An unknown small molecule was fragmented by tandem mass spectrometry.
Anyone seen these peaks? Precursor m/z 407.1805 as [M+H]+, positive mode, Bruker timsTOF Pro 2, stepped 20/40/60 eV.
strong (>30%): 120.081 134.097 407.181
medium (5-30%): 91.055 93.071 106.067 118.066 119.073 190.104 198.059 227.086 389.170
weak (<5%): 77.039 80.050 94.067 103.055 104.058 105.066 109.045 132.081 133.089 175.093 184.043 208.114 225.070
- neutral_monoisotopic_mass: 406.1726
- Formula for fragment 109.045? C7H6F+
- What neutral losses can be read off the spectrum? H2O (water) to 389.170
- Which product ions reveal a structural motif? 109.045 = fluorobenzyl
- what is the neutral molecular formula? C21H27FN2O3S
- What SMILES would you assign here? CN(C)c1cc(S(=O)(=O)N2CCC(O)(Cc3ccccc3F)CC2)ccc1C
